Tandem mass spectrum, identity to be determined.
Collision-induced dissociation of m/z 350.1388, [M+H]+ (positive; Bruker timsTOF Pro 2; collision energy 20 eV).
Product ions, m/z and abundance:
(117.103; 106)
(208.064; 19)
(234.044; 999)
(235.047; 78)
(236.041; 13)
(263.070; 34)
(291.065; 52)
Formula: C16H20ClN5O2
Smiles: CCCNC(=O)CNC(=O)Nc1cc(C)n(-c2ccccc2Cl)n1
Name: 2-({[1-(2-chlorophenyl)-5-methyl-1H-pyrazol-3-yl]carbamoyl}amino)-N-propylacetamide
